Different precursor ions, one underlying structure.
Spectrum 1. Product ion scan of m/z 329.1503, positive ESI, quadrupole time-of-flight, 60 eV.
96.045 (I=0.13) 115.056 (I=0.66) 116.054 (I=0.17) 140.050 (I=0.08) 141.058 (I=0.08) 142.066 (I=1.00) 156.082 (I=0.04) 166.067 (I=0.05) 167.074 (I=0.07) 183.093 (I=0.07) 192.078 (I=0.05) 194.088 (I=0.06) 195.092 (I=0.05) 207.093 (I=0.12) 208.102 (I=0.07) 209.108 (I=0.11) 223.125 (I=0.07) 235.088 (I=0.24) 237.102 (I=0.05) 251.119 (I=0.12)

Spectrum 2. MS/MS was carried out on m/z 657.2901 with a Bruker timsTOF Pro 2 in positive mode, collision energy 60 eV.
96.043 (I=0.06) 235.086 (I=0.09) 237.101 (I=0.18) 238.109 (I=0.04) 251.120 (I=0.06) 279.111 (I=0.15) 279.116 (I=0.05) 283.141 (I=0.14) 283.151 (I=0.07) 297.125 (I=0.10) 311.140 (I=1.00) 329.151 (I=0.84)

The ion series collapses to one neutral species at 328.1430 from 329.1503 as [M+H]+; 328.1414 from 657.2901 as [2M+H]+.
What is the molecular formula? C18H20N2O4
Which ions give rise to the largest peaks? from the [M+H]+ precursor, 251.119 C16H15N2O+, 235.088 C15H11N2O+, 209.108 C14H13N2+, 207.093 C14H11N2+, 115.056 C9H7+
SMILES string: COCc1cccc(C=Cc2nc(C)c(CCC(=O)O)c(=O)[nH]2)c1
